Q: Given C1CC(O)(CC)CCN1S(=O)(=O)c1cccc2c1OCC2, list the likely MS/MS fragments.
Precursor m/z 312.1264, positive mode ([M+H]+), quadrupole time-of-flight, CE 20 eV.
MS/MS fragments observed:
212.038 999 C9H10NO3S+
183.011 712 C8H7O3S+
312.127 560 C15H22NO4S+
294.116 314 C15H20NO3S+
112.113 60 C7H14N+
119.050 42 C8H7O+
128.108 40 C7H14NO+
135.044 22
